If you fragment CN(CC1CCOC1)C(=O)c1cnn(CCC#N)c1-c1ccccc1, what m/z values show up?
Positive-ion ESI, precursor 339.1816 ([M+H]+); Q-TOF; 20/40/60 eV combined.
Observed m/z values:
(116.049 8) (129.057 2) (130.029 3) (143.061 2)[C9H7N2+] (144.045 9) (155.061 2)[C10H7N2+] (171.056 48)[C10H7N2O+] (183.056 4)[C11H7N2O+] (224.082 100)[C13H10N3O+] (339.182 21)[C19H23N4O2+]
Ion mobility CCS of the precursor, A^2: 180.0
